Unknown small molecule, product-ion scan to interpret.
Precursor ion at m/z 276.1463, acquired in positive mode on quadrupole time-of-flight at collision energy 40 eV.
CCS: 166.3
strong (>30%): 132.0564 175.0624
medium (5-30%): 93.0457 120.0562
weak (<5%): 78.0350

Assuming [M+H]+, what neutral mass results? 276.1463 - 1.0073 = 275.1390 Da.
Only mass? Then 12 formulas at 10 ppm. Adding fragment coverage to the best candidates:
C10H18FN5O3 -1.3 ppm, 97%
C13H17N5O2 +2.9 ppm, 100%
C11H22N3O3P -3.1 ppm, 56%
C12H22ClN3O2 -3.7 ppm, 54%
C8H18ClN9 +6.0 ppm, 56%
Fragment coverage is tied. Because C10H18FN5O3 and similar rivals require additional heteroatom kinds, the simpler C13H17N5O2 is chosen (+2.9 ppm; RDBE 8).
Interpretation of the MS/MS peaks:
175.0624 C8H7N4O+, loss of C5H11NO
132.0564 C7H6N3+, loss of C6H12N2O2
120.0562 C6H6N3+, loss of C7H12N2O2
93.0457 C5H5N2+, loss of C8H13N3O2
78.0350 C5H4N+, loss of C8H14N4O2
Which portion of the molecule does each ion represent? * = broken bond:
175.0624 *C(=O)NCc1nnc2ccccn12
132.0564 *Cc1nnc2ccccn12
120.0562 *c1nnc2ccccn12
These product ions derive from c1cccn2c(CNC(=O)N3CCOCC3C)nnc12, molecular formula C13H17N5O2.
